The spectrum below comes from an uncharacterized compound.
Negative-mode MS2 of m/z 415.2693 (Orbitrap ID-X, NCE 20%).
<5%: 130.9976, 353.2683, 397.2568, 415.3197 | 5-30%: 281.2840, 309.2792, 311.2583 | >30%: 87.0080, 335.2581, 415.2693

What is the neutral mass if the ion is [M-H]-? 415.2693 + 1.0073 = 416.2766 Da.
Against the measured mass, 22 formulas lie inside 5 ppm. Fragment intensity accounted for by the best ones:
C23H41FO3S +1.3 ppm, 98%
C22H40O7 -2.0 ppm, 100%
C21H38F2N4S -4.7 ppm, 91%
Assigned: C22H40O7; ppm error -2.0; rings + double bonds 3.
Major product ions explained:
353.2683 C21H37O4-, loss of CH2O3
335.2581 C21H35O3-, loss of CH4O4
311.2583 C19H35O3-, loss of C3H4O4
309.2792 C20H37O2-, loss of C2H2O5
281.2840 C19H37O-, loss of C3H2O6
130.9976 C4H3O5-, loss of C18H36O2
87.0080 C3H3O3-, loss of C19H36O4
Fragment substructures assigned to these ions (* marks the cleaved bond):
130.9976 *C(O)(CC(=O)O)C(=O)O
Identification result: Agaric acid (C22H40O7) with SMILES CCCCCCCCCCCCCCCCC(C(=O)O)C(O)(CC(=O)O)C(=O)O.
Classify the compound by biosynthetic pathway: Fatty acids / Fatty Acids and Conjugates / Dicarboxylic acids
Taxa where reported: Ischnoderma benzoinum
